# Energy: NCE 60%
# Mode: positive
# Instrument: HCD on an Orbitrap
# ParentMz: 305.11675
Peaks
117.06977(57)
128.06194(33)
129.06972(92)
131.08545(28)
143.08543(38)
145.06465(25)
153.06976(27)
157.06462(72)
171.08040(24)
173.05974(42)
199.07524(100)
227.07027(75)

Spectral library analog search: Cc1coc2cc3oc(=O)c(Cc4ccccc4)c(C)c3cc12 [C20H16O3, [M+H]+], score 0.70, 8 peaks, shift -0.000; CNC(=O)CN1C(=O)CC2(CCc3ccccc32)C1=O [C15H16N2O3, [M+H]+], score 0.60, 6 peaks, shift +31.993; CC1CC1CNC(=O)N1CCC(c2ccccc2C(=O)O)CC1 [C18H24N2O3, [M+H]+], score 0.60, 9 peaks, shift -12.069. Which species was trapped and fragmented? [M+H]+. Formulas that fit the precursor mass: C10H14F2N6O3 (-0.2 ppm), C7H19Cl2FN8 (+0.3 ppm), C20H16O3 (-1.5 ppm), C13H22ClN2O2P (-4.2 ppm); 25 CHNOPSFCl formulas within 5 ppm. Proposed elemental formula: C20H16O3. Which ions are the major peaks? 227.07027 C14H11O3+; 199.07524 C13H11O2+; 173.05974 C11H9O2+; 157.06462 C11H9O+; 153.06976 C12H9+. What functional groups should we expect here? benzene ring. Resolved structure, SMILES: O=c1oc2c(c(O)c1Cc1ccccc1)-c1ccccc1CC2.
